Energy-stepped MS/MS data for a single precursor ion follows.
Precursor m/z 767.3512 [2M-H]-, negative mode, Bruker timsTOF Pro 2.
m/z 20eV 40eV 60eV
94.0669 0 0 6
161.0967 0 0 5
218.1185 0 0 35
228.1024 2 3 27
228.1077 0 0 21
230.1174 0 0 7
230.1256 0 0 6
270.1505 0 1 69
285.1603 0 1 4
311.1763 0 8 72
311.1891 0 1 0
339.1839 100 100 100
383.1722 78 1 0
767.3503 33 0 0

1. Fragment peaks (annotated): 383.1722 C20H23N4O4-, 339.1839 C19H23N4O2-, 270.1505 C17H20NO2-, 228.1024 C14H14NO2-, 218.1185 C13H16NO2-
2. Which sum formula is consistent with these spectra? C20H24N4O4
3. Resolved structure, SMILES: O=C(O)c1cn(C2CCCN(C(=O)c3ccc(C4CCOCC4)cc3)C2)nn1
